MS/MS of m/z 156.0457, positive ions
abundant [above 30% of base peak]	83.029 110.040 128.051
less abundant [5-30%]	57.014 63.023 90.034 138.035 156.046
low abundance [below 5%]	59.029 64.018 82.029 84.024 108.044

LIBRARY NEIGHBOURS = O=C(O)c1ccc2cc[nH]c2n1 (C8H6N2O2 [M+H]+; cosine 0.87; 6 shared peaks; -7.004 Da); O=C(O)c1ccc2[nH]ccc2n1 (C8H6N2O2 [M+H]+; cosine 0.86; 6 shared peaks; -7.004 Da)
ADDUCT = [M+H]+
NEUTRAL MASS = 155.0383
FORMULA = C7H6FNO2
NEUTRAL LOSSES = H2O (water) to 138.035; CO (carbon monoxide) to 128.051; CH2O2 (formic acid (or H2O + CO)) to 110.040
NAME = 2-(5-FLUOROPYRIDIN-2-YL)ACETIC ACID
SMILES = O=C(O)Cc1ccc(F)cn1
INSTRUMENT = Orbitrap ID-X, MSn scans merged into one pseudo-MS2
COLLISION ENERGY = NCE 20/30/40/60 merged
